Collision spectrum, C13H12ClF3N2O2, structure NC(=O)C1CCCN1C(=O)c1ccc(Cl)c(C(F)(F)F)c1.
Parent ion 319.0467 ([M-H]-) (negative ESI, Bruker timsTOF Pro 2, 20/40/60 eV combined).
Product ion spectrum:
mz | INTENSITY
--- | ---
139.0505 | 0.15
178.9884 | 0.30
200.0535 | 0.09
215.0260 | 0.02
221.9934 | 0.13
236.0283 | 0.43
240.0643 | 0.34
243.0581 | 0.08
252.0241 | 0.02
256.0350 | 0.24
273.0055 | 0.16
276.0410 | 0.90
279.0347 | 1.00
299.0410 | 0.09
301.0355 | 0.20
302.0213 | 0.04
319.0465 | 0.14
